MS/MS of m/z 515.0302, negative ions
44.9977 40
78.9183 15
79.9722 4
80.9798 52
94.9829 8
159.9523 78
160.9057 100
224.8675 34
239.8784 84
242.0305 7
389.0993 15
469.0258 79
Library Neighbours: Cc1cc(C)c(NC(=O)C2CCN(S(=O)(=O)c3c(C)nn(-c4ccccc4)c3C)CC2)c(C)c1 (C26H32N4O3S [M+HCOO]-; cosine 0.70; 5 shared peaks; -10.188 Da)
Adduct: [M+HCOO]-
Neutral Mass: 470.0333
Formula: C19H23BrN2O3S2
Fragments: 469.0258 C19H22BrN2O3S2-; 239.8784 C4H3BrNO2S2-; 160.9057 C4H2BrS-; 159.9523 C4H2NO2S2-; 80.9798 C4HS-
Groups: amide; sulfonamide; benzene ring; piperidine; thiophene; aryl bromide
Name: 1-[(5-BROMOTHIOPHEN-2-YL)SULFONYL]-4-METHYL-N-[(2-METHYLPHENYL)METHYL]PIPERIDINE-4-CARBOXAMIDE
Smiles: c1(Br)ccc(S(=O)(=O)N2CCC(C)(C(=O)NCc3ccccc3C)CC2)s1
Instrument: Orbitrap ID-X
Collision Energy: merged NCE 15/20/60
